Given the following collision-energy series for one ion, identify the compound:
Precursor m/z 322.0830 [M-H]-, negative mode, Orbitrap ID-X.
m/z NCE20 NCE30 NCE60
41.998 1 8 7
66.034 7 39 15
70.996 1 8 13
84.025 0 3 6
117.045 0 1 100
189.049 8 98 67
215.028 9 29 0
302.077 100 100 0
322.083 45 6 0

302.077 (C15H13FN3OS-) is most intense at low collision energy but is overtaken by 117.045 (C7H5N2-) at high collision energy.
Fragments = 302.077 C15H13FN3OS-; 215.028 C11H7N2OS-; 189.049 C10H9N2S-; 117.045 C7H5N2-; 66.034 C4H4N-
Formula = C15H15F2N3OS
Smiles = Cc1csc(-c2ccc(NC(=O)N3CCC(F)(F)C3)cc2)n1
